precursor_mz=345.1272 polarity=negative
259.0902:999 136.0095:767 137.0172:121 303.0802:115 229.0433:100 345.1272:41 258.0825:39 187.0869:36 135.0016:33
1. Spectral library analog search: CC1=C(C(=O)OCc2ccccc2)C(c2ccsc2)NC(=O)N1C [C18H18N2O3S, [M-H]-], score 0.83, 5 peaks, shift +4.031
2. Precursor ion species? [M-H]-
3. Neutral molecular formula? C18H22N2O3S
4. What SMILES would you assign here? Cc1c(C(=O)OC(C)C)sc(NC(=O)C2CC3CCC2C3)c1C#N
5. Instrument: Orbitrap ID-X
6. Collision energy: NCE 60
